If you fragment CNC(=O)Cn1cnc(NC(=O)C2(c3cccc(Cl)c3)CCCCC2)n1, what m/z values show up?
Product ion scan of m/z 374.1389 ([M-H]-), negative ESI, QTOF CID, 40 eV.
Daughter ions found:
HIGH, above 30% of base peak | 261.0803 / 180.0536 [C6H6N5O2-] / 193.0795 [C12H14Cl-] / 123.0311 [C4H3N4O-]
MID, 5-30% | 109.0155 [C3HN4O-] / 109.0191
LOW, below 5% | 374.1353 [C18H21ClN5O2-] / 303.1068
CCS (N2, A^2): 191.8
